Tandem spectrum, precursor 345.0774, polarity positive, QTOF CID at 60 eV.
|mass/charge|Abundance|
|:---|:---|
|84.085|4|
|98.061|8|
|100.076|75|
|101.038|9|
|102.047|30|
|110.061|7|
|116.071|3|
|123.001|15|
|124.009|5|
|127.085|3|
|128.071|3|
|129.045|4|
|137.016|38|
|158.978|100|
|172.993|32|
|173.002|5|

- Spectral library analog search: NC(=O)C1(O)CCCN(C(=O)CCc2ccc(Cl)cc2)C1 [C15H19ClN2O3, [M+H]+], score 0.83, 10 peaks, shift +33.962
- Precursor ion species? [M+H]+
- Based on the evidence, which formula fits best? C15H18Cl2N2O3
- Give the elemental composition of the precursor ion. C15H19Cl2N2O3+
- Determine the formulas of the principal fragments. 172.993 C8H7Cl2+, 158.978 C7H5Cl2+, 137.016 C8H6Cl+, 102.047 C8H6+, 100.076 C5H10NO+
- Output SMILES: NC(=O)C1(O)CCCN(C(=O)CCc2ccc(Cl)cc2Cl)C1
